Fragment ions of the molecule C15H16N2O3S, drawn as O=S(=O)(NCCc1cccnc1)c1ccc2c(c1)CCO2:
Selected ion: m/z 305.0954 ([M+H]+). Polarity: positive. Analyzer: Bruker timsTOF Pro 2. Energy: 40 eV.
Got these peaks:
# BIG PEAKS
93.0577 [C6H7N+],106.0657 [C7H8N+],119.0499 [C8H7O+],135.0449,305.0969 [C15H17N2O3S+]
# MID-SIZE PEAKS
91.0546 [C7H7+],92.0510 [C6H6N+],121.0767 [C7H9N2+],183.0121 [C8H7O3S+]
# SMALL PEAKS
78.0342 [C5H4N+],147.0562
CCS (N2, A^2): 171.7
